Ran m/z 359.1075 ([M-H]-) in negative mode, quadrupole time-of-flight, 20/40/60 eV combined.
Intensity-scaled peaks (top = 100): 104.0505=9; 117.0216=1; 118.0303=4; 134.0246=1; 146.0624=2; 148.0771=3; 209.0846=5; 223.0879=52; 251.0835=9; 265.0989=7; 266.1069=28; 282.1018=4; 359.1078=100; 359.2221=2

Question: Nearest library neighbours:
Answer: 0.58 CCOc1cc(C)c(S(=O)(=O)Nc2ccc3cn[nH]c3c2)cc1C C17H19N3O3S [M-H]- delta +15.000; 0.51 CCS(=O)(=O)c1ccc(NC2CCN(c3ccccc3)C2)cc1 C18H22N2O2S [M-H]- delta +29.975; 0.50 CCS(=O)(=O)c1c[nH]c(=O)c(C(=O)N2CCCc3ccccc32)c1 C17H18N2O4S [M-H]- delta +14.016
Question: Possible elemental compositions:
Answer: C10H19ClF6N4O (-1.1 ppm), C18H20N2O4S (+1.1 ppm), C11H15ClF2N10 (+2.8 ppm), C14H30ClO2PS2 (+9.6 ppm); 106 CHNOPSFCl formulas within 10 ppm
Question: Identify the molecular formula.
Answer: C18H20N2O4S
Question: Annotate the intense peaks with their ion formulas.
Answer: 266.1069 C16H14N2O2-, 265.0989 C16H13N2O2-, 251.0835 C15H11N2O2-, 223.0879 C14H11N2O-, 148.0771 C9H10NO-, 118.0303 C7H4NO-, 104.0505 C7H6N-
Question: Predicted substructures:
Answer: amide; sulfone; benzene ring
Question: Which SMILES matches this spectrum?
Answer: N(Cc1ccc(C(=O)Nc2ccc(S(=O)(=O)CC)cc2)cc1)C(C)=O
Question: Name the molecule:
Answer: 4-(acetamidomethyl)-N-[4-(ethanesulfonyl)phenyl]benzamide
